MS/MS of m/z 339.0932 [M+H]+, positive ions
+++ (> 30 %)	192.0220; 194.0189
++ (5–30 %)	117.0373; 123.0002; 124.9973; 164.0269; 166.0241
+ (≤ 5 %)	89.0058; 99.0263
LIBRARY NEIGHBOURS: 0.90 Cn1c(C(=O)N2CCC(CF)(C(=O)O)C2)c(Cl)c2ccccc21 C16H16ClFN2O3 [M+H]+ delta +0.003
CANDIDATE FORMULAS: C24H15Cl (-0.9 ppm), C16H19ClN2O2S (+1.0 ppm), C7H15F4N6O3P (-6.0 ppm), C8H15ClF4N6O2 (-6.5 ppm), C13H14F4N2O4 (-9.0 ppm); 101 CHNOPSFCl formulas within 10 ppm
FORMULA: C16H19ClN2O2S
PRECURSOR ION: C16H20ClN2O2S+
FRAGMENTS: 192.0220 C10H7ClNO+, 164.0269 C9H7ClN+, 117.0373 C5H9OS+
SMILES: c1(Cl)c(C(=O)N(C)C2CCS(=O)CC2)n(C)c2ccccc12
NAME: 3-chloro-N,1-dimethyl-N-(1-oxo-1lambda4-thian-4-yl)-1H-indole-2-carboxamide
INSTRUMENT: Bruker timsTOF Pro 2
COLLISION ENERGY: 40 eV
CCS: 175.2
